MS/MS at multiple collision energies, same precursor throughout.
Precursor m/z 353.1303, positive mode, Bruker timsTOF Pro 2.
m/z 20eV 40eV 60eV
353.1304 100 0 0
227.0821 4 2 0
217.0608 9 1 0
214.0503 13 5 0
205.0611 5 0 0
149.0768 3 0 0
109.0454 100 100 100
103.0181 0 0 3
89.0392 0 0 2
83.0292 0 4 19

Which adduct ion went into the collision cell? [M+H]+. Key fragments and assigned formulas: 214.0503 C12H8NO3+, 109.0454 C7H6F+. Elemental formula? C20H17FN2O3. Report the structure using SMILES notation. C=CCN1C(=O)c2ccc(C(=O)N(C)Cc3ccccc3F)cc2C1=O.
